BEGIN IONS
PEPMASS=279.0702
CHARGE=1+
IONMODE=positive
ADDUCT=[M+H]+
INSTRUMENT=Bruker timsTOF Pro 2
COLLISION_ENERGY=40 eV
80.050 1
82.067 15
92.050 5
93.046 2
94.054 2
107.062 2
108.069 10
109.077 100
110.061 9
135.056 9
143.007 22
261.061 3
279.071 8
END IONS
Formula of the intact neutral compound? C14H12ClFN2O
Output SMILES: Cc1ncccc1NC(=O)Cc1cccc(Cl)c1F
